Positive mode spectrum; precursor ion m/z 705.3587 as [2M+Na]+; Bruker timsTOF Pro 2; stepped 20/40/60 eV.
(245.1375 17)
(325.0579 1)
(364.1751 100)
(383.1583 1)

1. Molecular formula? C18H23N5O2
2. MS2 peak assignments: 364.1751 C18H23N5NaO2+; 245.1375 C11H18N4NaO+
3. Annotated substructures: amide; urea; benzene ring; piperidine; pyrazole
4. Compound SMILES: CN(C(=O)C1CCCN(C(=O)Nc2ccccc2)C1)c1cnn(C)c1
